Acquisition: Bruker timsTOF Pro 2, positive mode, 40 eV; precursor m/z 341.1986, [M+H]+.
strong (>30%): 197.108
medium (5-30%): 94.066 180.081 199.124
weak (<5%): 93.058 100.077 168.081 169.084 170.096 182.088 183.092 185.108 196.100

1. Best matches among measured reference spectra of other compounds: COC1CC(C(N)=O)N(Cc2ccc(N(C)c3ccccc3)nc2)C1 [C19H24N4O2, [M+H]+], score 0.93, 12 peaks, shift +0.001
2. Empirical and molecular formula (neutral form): C19H24N4O2
3. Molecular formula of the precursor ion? C19H25N4O2+
4. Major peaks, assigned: 199.124 C13H15N2+; 197.108 C13H13N2+; 185.108 C12H13N2+; 183.092 C12H11N2+; 180.081 C13H10N+; 94.066 C6H8N+
5. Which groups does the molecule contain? amide, tertiary amine, aniline nitrogen, benzene ring, pyridine, morpholine
6. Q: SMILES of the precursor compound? CC1OCCN(Cc2ccc(N(C)c3ccccc3)nc2)C1C(N)=O
